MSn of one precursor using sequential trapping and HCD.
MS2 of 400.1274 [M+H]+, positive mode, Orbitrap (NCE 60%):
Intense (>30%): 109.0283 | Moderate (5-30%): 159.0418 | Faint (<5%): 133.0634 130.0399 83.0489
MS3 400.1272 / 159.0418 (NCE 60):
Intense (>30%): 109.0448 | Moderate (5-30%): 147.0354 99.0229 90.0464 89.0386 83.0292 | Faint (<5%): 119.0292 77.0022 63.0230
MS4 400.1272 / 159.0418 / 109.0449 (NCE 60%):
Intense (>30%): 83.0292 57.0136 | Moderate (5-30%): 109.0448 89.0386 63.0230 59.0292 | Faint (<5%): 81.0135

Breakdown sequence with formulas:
C21H17F3N3O2+, minus C13H11N3O2 gives C8H6F3+, minus CF2 gives C7H6F+
Based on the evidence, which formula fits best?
C21H16F3N3O2
Give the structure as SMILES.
Cc1occc1C(=O)Nc1nn(Cc2ccc(C(F)(F)F)cc2)c2ccccc12
Any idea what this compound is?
NP-G2-044
